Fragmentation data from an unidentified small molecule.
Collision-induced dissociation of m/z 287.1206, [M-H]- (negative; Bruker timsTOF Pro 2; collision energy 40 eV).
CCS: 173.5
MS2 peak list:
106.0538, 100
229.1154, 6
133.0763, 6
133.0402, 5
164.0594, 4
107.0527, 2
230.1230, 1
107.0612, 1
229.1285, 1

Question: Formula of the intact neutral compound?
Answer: C16H17FN2O2
Question: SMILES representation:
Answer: CC(Nc1cccc(NC(=O)CO)c1)c1cccc(F)c1
Question: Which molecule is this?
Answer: N-(3-{[1-(3-fluorophenyl)ethyl]amino}phenyl)-2-hydroxyacetamide
